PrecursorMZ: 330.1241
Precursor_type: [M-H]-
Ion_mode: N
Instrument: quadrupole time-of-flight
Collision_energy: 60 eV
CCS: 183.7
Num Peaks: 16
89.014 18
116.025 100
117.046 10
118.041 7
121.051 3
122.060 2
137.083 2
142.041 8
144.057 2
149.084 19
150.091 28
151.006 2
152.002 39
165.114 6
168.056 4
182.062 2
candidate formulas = C17H21ClF3N (-0.3 ppm), C15H18ClN7 (+0.5 ppm), C14H28Cl2FNS (+3.1 ppm), C17H18FN3O3 (-5.6 ppm); 53 CHNOPSFCl formulas within 10 ppm
formula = C15H18ClN7
fragments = 152.002 C6H3ClN3-; 150.091 C7H10N4-; 149.084 C7H9N4-; 116.025 C6H2N3-; 89.014 C5HN2-
groups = nitrile; pyridine; piperidine; aryl chloride
smiles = CN(C)c1n[nH]c(C2CCN(c3ncc(C#N)cc3Cl)CC2)n1
name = 5-chloro-6-{4-[3-(dimethylamino)-1H-1,2,4-triazol-5-yl]piperidin-1-yl}pyridine-3-carbonitrile
